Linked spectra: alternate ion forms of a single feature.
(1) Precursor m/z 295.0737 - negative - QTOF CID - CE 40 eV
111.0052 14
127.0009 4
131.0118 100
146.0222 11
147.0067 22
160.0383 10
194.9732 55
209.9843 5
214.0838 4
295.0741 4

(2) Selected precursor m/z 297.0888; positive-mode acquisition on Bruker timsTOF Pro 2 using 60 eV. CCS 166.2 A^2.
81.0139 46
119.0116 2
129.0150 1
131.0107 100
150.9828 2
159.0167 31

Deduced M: 296.0810 from 295.0737 as [M-H]-; 296.0815 from 297.0888 as [M+H]+.
formula: C11H15F3N2O2S
fragments: from the [M-H]- precursor, 209.9843 C6H3F3NO2S-, 194.9732 C6H2F3O2S-, 131.0118 C6H2F3-, 111.0052 C6HF2-
smiles: CCCC(N)CNS(=O)(=O)c1cc(F)c(F)c(F)c1
